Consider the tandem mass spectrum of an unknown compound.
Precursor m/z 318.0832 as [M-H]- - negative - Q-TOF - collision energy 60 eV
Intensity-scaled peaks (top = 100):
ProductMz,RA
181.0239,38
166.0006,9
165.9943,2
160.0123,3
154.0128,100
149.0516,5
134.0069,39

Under [M-H]-, neutral M equals 318.0832 + 1.0073 = 319.0905 Da.
Mass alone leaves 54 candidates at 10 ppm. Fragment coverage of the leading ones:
C14H14FN5OS +0.5 ppm, 100%
C12H16F2N3O3P +2.3 ppm, 100%
C11H12F3N5O3 +3.9 ppm, 100%
C9H17N7O2S2 +6.1 ppm, 100%
C10H14FN5O6 -7.3 ppm, 100%
No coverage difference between C14H14FN5OS and C11H12F3N5O3 was observed; formula = C14H14FN5OS (+0.5 ppm, RDBE 10).
With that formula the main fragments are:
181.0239 C8H6FN2S-, loss of C6H7N3O
166.0006 C7H3FN2S-, loss of C7H10N3O
154.0128 C7H5FNS-, loss of C7H8N4O
134.0069 C7H4NS-, loss of C7H9FN4O
Bond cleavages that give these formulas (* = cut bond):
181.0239 *Nc1nc2cc(F)c(C)cc2s1
166.0006 *Nc1nc2cc(F)c(*)cc2s1
154.0128 *c1nc2cc(F)c(*)cc2s1
Record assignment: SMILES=Cc1cc2sc(NC(=O)NCc3ccnn3C)nc2cc1F; formula=C14H14FN5OS
